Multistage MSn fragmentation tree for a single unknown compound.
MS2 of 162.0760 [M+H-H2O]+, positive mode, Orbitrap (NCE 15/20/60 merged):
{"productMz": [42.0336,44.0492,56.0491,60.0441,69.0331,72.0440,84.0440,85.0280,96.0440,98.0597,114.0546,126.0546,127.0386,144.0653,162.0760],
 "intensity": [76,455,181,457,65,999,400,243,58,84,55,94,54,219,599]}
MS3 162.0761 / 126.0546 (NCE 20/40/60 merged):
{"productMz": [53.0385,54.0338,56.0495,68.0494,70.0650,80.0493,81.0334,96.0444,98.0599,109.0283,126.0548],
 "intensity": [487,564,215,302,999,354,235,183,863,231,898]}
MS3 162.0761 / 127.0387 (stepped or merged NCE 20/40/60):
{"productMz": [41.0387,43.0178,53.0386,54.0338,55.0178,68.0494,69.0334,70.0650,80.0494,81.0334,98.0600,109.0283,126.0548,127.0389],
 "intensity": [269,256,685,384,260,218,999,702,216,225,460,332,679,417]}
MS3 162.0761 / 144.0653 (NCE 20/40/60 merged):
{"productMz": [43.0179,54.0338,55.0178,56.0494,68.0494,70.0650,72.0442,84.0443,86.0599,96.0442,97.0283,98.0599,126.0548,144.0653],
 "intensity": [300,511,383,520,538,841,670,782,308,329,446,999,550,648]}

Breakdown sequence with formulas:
C6H12NO4+, minus H4O2 gives C6H8NO2+
C6H12NO4+, minus H5NO gives C6H7O3+
C6H12NO4+, minus H2O gives C6H10NO3+
formula: C6H13NO5
class: Organooxygen compounds
smiles: NC(C(O)C=O)C(O)C(O)CO
name: Kanosamine
